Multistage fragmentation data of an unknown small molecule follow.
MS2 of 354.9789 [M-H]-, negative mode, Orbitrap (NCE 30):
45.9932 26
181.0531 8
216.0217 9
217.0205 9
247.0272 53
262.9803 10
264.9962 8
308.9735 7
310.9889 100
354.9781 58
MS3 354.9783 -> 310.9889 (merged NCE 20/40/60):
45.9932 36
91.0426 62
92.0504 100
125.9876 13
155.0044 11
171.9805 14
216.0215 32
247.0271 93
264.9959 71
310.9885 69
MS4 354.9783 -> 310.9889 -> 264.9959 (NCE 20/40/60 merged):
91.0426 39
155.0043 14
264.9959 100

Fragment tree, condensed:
C13H8ClN2O6S- -(CO2)-> C12H8ClN2O4S- -(NO2)-> C12H8ClNO2S-
Formula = C13H9ClN2O6S
Class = Sulfanilides
Smiles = O=C(O)c1ccccc1NS(=O)(=O)c1ccc(Cl)c([N+](=O)[O-])c1
